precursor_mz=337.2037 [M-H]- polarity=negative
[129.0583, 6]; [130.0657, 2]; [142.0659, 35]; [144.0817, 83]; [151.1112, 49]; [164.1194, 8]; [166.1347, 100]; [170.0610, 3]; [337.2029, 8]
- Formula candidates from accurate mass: C20H26N4O (+0.9 ppm), C12H30N6O3S (+2.9 ppm), C17H30N4OS (-9.0 ppm), C17H36ClO2P (-9.4 ppm); 26 CHNOPSFCl formulas within 10 ppm
- Formula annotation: C20H26N4O
- Calculated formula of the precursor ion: C20H25N4O-
- Degrees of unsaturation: 10
- Resolved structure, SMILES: Cc1cccc2[nH]cc(CC(=O)Nc3cc(CCC(C)C)nn3C)c12
- MS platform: Bruker timsTOF Pro 2
- CE: 40 eV
- CCS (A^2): 204.1
